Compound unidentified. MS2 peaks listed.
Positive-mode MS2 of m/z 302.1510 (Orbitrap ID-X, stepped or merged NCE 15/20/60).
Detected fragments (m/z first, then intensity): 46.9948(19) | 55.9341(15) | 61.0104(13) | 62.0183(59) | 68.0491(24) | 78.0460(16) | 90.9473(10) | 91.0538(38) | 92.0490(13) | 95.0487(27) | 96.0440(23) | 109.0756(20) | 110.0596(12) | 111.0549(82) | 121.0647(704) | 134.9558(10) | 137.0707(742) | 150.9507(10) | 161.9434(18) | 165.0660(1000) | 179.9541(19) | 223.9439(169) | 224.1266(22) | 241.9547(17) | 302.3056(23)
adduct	[M+H]+
neutral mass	301.1426
precursor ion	C16H20N3O3+
fragments	165.0660 C8H9N2O2+; 137.0707 C7H9N2O+; 121.0647 C8H9O+
diagnostic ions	121.0647 = methoxybenzyl; 91.0538 = benzyl/tropylium
formula	C16H19N3O3
rdbe	9
groups	amide, methoxy, benzene ring
smiles	n1(C(C)C(=O)NCc2ccc(OC)cc2)nc(C)ccc1=O
